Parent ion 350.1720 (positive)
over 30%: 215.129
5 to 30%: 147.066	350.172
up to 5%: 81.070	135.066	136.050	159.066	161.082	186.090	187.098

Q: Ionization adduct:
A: [M+H]+
Q: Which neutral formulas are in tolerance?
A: C18H19N7O (-1.1 ppm), C8H25F2N9S2 (+1.4 ppm), C12H24ClF4N5 (-2.6 ppm); 24 CHNOPSFCl formulas within 5 ppm
Q: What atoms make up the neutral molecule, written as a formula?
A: C18H19N7O
Q: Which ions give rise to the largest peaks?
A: 215.129 C12H15N4+, 147.066 C7H7N4+, 136.050 C6H6N3O+
Q: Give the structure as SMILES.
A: c1cn2nc(OCC3CCN(c4ccn5nccc5n4)CC3)ccc2n1
Q: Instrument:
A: Orbitrap ID-X
Q: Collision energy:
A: merged NCE 15/20/60
